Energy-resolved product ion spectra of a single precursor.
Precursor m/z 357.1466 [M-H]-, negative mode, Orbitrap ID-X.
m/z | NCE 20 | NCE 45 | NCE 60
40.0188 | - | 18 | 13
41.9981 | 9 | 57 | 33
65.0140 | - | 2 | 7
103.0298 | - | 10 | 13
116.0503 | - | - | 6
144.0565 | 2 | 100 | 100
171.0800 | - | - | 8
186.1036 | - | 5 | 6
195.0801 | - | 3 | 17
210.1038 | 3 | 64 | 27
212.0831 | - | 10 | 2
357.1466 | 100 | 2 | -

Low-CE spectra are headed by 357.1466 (C20H17N6O-); high-CE spectra are headed by 144.0565 (C8H6N3-).
{"formula": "C20H18N6O", "smiles": "Cc1ncn(-c2ccc(NC(=O)c3cc(-c4ccccn4)n[nH]3)cc2)c1C"}
